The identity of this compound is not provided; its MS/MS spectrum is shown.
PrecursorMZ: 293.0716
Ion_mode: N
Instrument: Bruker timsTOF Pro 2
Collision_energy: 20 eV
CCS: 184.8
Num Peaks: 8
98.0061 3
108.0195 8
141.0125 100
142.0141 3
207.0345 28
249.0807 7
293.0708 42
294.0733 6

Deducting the [M-H]- adduct from the precursor gives 293.0716 + 1.0073 = 294.0789 Da.
Taking C12H14N4O3S from the 50 candidates at 10 ppm (+0.7 ppm error, RDBE 8).
Fragment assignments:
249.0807 C11H13N4OS-, loss of carbon dioxide (CO2)
207.0345 C8H7N4OS-, loss of C4H6O2
141.0125 C5H5N2OS-, loss of C7H8N2O2
108.0195 C4H2N3O-, loss of C8H11NO2S
98.0061 C4H4NS-, loss of C8H9N3O3
Possible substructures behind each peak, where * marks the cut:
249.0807 *C(C)(C)n1ccc(NC(=O)c2scnc2C)n1
207.0345 *n1ccc(NC(=O)c2scnc2C)n1
141.0125 *NC(=O)c1scnc1C
108.0195 *C(=O)Nc1ccn(*)n1
Match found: C12H14N4O3S / Cc1ncsc1C(=O)Nc1ccn(C(C)(C)C(=O)O)n1
